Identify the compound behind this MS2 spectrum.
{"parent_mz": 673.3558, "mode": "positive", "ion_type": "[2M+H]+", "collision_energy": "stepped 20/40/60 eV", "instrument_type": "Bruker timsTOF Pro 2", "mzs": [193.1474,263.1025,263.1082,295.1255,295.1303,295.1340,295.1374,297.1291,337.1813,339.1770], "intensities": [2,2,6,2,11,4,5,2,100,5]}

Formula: C15H24N6OS
Smiles: C(C)(C)n1cnnc1C1CCN(c2nc(CCOC)ns2)CC1
